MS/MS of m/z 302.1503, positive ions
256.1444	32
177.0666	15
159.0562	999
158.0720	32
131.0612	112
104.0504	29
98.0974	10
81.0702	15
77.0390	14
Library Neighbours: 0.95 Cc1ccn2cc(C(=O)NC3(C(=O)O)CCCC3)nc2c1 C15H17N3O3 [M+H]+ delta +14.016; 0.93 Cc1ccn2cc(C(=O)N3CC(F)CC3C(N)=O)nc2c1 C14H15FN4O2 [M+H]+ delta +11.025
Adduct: [M+H]+
Candidate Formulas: C16H19N3O3 (+1.3 ppm), C10H21F2N3O5 (-6.3 ppm), C10H24ClN3O5 (+8.6 ppm); 31 CHNOPSFCl formulas within 10 ppm
Formula: C16H19N3O3
Fragments: 159.0562 C9H7N2O+; 158.0720 C9H8N3+; 131.0612 C8H7N2+
Smiles: C1CCC(NC(=O)c2cn3ccc(C)cc3n2)(C(=O)O)CC1
Instrument: Bruker timsTOF Pro 2
Collision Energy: 40 eV
Ccs: 175.8
